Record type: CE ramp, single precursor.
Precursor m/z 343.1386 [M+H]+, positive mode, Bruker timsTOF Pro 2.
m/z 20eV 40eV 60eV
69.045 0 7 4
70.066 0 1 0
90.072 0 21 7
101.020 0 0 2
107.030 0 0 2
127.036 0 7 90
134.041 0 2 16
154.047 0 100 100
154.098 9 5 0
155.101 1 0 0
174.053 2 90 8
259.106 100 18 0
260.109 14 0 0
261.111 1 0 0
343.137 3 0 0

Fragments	259.106 C12H14F3N2O+; 174.053 C8H7F3N+; 127.036 C7H5F2+
Formula	C15H17F3N4O2
Smiles	CCN(CC(=O)Nc1ccccc1C(F)(F)F)Cc1nc(C)no1
Name	2-{ethyl[(3-methyl-1,2,4-oxadiazol-5-yl)methyl]amino}-N-[2-(trifluoromethyl)phenyl]acetamide
